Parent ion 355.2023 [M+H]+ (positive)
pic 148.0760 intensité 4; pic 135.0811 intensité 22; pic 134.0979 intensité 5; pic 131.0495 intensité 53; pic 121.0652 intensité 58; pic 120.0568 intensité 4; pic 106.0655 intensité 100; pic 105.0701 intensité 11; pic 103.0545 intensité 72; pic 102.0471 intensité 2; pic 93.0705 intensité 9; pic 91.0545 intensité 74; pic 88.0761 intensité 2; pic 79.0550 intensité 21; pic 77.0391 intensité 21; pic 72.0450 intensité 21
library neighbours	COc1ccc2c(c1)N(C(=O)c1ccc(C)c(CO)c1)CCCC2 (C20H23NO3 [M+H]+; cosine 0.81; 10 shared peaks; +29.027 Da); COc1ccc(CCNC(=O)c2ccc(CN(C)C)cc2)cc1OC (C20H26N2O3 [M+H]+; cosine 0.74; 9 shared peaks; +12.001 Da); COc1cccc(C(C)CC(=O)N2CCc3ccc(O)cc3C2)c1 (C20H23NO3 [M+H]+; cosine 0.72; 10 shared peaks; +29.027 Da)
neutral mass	354.1943
formula	C21H26N2O3
fragments	131.0495 C9H7O+, 121.0652 C8H9O+, 106.0655 C7H8N+, 103.0545 C8H7+, 91.0545 C7H7+
smiles	COc1ccccc1CCC(=O)NC(CC(=O)N(C)C)c1ccccc1
instrument	Bruker timsTOF Pro 2
collision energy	60 eV
ccs	181.1
